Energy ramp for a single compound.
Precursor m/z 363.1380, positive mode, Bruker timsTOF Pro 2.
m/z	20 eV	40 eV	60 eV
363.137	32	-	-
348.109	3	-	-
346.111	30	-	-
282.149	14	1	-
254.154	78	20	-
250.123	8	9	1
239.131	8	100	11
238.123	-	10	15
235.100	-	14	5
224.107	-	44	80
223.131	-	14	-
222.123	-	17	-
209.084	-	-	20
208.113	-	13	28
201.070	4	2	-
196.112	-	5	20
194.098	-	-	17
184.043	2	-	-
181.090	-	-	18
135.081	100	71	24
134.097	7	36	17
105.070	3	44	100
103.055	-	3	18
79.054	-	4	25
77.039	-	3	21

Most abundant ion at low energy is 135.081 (C9H11O+); at high energy it is 105.070 (C8H9+).
How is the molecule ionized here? [M+H]+. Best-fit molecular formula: C18H22N2O4S. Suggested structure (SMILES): COc1ccc(C)cc1CC(=O)Nc1cc(S(N)(=O)=O)cc(C)c1C.
